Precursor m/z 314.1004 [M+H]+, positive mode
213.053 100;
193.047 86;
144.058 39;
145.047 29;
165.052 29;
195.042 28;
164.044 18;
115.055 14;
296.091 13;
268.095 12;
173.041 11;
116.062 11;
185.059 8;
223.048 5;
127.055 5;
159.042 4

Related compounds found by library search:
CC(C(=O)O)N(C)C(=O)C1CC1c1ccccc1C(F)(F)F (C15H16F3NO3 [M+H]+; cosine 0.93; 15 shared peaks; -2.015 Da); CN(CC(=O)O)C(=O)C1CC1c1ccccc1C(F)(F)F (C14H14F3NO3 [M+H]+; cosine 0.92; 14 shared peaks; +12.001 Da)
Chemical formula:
C15H14F3NO3
Label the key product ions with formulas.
296.091 C15H13F3NO2+; 268.095 C14H13F3NO+; 213.053 C11H8F3O+; 195.042 C11H6F3+; 164.044 C10H6F2+; 159.042 C8H6F3+; 116.062 C9H8+; 115.055 C9H7+
Structure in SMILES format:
O=C(NC1(C(=O)O)CC1)C1CC1c1ccccc1C(F)(F)F
Which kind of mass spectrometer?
Bruker timsTOF Pro 2
Which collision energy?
20/40/60 eV combined
CCS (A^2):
162.0
